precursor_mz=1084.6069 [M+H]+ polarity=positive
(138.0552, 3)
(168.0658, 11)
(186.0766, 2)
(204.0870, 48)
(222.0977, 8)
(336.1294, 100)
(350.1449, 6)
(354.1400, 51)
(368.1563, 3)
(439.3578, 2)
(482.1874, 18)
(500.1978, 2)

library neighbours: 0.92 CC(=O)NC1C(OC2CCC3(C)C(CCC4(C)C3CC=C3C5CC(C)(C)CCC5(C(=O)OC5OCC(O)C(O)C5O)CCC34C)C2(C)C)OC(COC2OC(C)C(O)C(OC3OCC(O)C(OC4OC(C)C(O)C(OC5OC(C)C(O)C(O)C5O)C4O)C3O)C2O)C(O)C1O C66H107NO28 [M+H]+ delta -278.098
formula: C55H89NO20
precursor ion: C55H90NO20+
class: Lipids and lipid-like molecules > Prenol lipids > Terpene glycosides
smiles: CC(=O)NC1C(OC2CCC3(C)C(CCC4(C)C3CC=C3C5CC(C)(C)CCC5(C(=O)OC5OCC(O)C(O)C5O)CCC34C)C2(C)C)OC(COC2OC(C)C(O)C(OC3OC(C)C(O)C(O)C3O)C2O)C(O)C1O
instrument: Orbitrap ID-X
collision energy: NCE 15
